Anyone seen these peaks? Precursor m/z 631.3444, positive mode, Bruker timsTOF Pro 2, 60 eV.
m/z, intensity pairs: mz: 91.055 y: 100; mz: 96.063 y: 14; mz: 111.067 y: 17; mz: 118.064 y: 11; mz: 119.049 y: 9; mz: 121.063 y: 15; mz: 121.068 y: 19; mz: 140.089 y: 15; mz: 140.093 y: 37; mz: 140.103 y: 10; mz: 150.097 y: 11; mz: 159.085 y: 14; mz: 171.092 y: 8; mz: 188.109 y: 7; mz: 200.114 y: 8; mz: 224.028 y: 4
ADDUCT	[2M+H]+
NEUTRAL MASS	315.1695
FORMULA	C16H21N5O2
SMILES	CC(C)(C(=O)O)C(NCc1nnnn1C1CC1)c1ccccc1
